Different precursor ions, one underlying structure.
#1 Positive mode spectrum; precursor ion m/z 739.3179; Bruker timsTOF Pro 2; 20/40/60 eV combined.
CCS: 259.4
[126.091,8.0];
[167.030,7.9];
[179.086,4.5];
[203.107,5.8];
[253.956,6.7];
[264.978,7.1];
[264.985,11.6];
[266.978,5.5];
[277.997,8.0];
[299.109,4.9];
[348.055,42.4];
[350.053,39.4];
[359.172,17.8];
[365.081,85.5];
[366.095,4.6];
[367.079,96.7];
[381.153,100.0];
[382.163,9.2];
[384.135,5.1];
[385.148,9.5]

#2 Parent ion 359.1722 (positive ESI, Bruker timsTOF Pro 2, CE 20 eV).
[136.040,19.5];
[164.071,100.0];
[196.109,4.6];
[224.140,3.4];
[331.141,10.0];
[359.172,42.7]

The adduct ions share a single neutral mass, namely 358.1643 from 739.3179 as [2M+Na]+; 358.1649 from 359.1722 as [M+H]+.
1. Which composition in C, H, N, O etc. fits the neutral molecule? C18H22N4O4
2. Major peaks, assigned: from the [2M+Na]+ precursor, 381.153 C18H22N4NaO4+
3. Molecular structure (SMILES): CCOc1nc(C)ccc1C(=O)N1CC2COCC2(c2nnc(C)o2)C1
